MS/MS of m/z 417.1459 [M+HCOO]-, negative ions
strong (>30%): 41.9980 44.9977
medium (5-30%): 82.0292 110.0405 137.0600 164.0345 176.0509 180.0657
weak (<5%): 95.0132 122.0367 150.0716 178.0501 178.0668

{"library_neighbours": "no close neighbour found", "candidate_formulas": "C16H20N8OS (-1.0 ppm), C16H30Cl2O5 (+1.8 ppm), C20H21FN2O4 (-2.3 ppm); 50 CHNOPSFCl formulas within 5 ppm", "formula": "C20H21FN2O4", "rdbe": "11", "smiles": "COc1cc(OC)cc(C(=O)NCC2CC(=O)N(c3ccc(F)cc3)C2)c1", "instrument": "Orbitrap ID-X", "collision_energy": "NCE 60%"}
